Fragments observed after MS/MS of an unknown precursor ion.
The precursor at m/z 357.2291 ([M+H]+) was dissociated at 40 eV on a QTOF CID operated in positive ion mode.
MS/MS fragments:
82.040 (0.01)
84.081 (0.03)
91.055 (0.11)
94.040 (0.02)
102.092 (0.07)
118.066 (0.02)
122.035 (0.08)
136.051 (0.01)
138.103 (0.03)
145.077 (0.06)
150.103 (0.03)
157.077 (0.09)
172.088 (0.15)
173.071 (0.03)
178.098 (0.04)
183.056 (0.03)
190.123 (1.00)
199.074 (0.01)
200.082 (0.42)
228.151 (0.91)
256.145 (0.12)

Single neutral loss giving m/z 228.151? C6H11NO2
Composition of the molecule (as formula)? C20H28N4O2
What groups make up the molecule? amide; alcohol; tertiary amine; benzene ring; piperidine; pyrazole
Can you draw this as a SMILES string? CC(C)Cn1cc(NC(=O)C(c2ccccc2)N2CCC(O)CC2)cn1
Name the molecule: 2-(4-hydroxypiperidin-1-yl)-N-[1-(2-methylpropyl)-1H-pyrazol-4-yl]-2-phenylacetamide
